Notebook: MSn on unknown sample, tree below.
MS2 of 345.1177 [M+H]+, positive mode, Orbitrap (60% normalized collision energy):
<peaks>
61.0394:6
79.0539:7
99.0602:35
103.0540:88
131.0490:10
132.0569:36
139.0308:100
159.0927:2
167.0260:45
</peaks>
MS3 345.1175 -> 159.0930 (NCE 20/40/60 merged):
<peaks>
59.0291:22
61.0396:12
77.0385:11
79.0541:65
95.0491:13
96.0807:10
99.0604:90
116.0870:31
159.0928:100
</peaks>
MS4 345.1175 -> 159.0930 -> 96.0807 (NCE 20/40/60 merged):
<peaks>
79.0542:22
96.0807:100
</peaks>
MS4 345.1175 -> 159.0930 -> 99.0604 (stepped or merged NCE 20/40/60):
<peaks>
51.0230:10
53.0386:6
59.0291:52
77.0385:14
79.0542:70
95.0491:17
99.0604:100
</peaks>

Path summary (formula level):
C16H20ClF2N2O2+ -(C9H8ClFO)-> C7H12FN2O+ -(CH2FNO)-> C6H10N+
C16H20ClF2N2O2+ -(C9H8ClFO)-> C7H12FN2O+ -(CH4N2O)-> C6H8F+
Question: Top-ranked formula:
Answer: C16H19ClF2N2O2
Question: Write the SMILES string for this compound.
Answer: O=C(NC1CCC(F)(F)CC1)NC1CCOc2c(Cl)cccc21
